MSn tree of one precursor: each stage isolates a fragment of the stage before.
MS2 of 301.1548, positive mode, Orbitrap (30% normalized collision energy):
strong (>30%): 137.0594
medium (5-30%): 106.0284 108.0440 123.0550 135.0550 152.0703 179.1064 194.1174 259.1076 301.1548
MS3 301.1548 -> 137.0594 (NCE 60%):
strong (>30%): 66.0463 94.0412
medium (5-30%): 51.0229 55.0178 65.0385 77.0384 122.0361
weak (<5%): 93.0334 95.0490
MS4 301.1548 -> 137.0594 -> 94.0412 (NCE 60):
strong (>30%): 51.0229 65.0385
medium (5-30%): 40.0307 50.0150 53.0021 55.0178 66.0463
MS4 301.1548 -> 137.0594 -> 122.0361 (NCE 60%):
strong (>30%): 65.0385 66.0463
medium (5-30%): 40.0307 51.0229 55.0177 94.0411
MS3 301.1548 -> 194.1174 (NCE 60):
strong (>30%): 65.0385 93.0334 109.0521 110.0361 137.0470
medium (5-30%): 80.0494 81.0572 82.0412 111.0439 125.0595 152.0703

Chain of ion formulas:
C17H21N2O3+ -(C9H12N2O)-> C8H9O2+ -(C2H3O)-> C6H6O+
C17H21N2O3+ -(C9H12N2O)-> C8H9O2+ -(CH3)-> C7H6O2+
C17H21N2O3+ -(C6H5NO)-> C11H16NO2+
ADDUCT: [M+H]+
FORMULA: C17H20N2O3
SMILES: CCCOc1ccc(CNC(=O)c2cccnc2)cc1OC
